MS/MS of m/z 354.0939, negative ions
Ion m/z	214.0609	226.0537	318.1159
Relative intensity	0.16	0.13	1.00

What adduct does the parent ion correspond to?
[M+Cl]-
What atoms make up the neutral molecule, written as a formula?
C17H21NO3S
Which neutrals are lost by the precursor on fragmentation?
ClH (hydrogen chloride) to 318.1159
Double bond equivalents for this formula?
8
Groups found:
alcohol, sulfonamide, benzene ring
What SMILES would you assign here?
Cc1cccc(CS(=O)(=O)NCC(O)Cc2ccccc2)c1
Which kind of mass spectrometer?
Orbitrap ID-X
Energy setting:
20% (normalized)
